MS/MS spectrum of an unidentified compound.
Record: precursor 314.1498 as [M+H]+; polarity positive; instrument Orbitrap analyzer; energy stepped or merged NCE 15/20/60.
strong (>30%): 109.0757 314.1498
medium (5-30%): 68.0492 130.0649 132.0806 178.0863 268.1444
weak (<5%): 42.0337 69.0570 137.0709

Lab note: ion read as [M+H]+, so M = 314.1498 - 1.0073 = 313.1425 Da.
How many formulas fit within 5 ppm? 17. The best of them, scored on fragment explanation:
C17H19N3O3 -0.4 ppm, 100%
C8H21FN7O3P -0.7 ppm, 98%
C12H20ClN7O +2.4 ppm, 95%
C10H19N9OS -2.6 ppm, 95%
Equal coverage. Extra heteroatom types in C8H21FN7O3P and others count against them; C17H19N3O3 stands (-0.4 ppm, RDBE 10).
Main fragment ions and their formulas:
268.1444 C16H18N3O+, loss of formic acid (or H2O + CO) (CH2O2)
178.0863 C10H12NO2+, loss of C7H8N2O
137.0709 C7H9N2O+, loss of C10H11NO2
132.0806 C9H10N+, loss of C8H10N2O3
130.0649 C9H8N+, loss of C8H12N2O3
109.0757 C6H9N2+, loss of C11H11NO3
68.0492 C4H6N+, loss of C13H14N2O3
Identified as Cc1n[nH]c(C)c1CC(=O)N1Cc2ccccc2C(C(=O)O)C1 (molecular formula C17H19N3O3).
